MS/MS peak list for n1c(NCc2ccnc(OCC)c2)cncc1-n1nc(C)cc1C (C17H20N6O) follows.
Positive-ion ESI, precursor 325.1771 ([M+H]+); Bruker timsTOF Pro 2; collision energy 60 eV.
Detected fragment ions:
peak_mz	relative abundance	ion
80.0497	100	C5H6N+
91.0422	36	C6H5N+
92.0505	31	C6H6N+
97.0765	26	C5H9N2+
109.0527	59
119.0611	46	C7H7N2+
120.0564	32
121.0657	43	C8H9O+
134.0703	32
174.0760	42
188.0933	49	C9H10N5+
CCS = 174.0
